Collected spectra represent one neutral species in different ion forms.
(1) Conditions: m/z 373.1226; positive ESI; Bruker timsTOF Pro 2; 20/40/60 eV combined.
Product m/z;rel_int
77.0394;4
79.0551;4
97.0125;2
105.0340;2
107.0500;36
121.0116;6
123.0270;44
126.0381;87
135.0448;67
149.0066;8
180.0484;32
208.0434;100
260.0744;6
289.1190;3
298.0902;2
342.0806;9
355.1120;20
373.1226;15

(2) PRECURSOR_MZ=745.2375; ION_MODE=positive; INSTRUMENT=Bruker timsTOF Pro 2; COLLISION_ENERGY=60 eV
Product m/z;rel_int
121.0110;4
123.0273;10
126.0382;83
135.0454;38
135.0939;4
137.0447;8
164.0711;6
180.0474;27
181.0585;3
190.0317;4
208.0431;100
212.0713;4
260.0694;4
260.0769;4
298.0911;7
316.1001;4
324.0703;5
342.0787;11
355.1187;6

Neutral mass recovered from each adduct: 372.1153 from 373.1226 as [M+H]+, 372.1151 from 745.2375 as [2M+H]+.
{"formula": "C19H20N2O4S", "fragments": "from the [2M+H]+ precursor, 208.0431 C10H10NO2S+, 180.0474 C9H10NOS+, 135.0454 C8H7O2+, 126.0382 C6H8NS+, 123.0273 C7H7S+", "name": "4-({N-methyl-1-[1-methyl-5-oxo-2-(thiophen-2-yl)pyrrolidin-3-yl]formamido}methyl)benzoic acid", "smiles": "CN(Cc1ccc(C(=O)O)cc1)C(=O)C1CC(=O)N(C)C1c1cccs1"}
